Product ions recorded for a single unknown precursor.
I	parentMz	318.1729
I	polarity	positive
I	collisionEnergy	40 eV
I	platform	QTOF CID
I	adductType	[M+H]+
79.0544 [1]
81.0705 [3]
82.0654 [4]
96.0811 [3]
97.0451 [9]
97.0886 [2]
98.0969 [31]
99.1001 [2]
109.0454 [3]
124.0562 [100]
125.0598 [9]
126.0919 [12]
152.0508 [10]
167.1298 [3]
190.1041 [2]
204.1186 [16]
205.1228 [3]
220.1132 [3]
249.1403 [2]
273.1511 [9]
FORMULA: C16H20FN5O
NAME: 2-(4-fluorophenyl)-2-{2-[(1H-1,2,4-triazol-1-yl)methyl]piperidin-1-yl}acetamide
SMILES: NC(=O)C(c1ccc(F)cc1)N1CCCCC1Cn1cncn1
